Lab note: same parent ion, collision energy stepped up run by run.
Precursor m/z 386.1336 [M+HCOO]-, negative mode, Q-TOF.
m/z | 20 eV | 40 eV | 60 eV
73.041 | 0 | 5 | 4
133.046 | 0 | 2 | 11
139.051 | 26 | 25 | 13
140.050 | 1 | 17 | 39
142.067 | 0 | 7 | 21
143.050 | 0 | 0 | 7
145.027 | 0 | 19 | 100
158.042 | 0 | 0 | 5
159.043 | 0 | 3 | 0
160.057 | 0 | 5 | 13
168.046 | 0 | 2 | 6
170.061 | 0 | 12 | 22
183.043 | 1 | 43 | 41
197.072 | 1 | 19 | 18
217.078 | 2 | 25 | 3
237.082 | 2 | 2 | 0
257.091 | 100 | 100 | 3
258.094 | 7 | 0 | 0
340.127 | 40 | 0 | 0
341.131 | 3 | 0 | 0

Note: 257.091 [C12H12F3N2O-] is the top peak at low CE, replaced by 145.027 [C7H4F3-] once the energy is high.
Q: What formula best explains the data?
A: C16H18F3N3O2
Q: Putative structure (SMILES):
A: O=C(CNC(=O)NC1CC1)NC1CC1c1ccccc1C(F)(F)F
Q: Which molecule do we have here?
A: 2-[(cyclopropylcarbamoyl)amino]-N-{2-[2-(trifluoromethyl)phenyl]cyclopropyl}acetamide
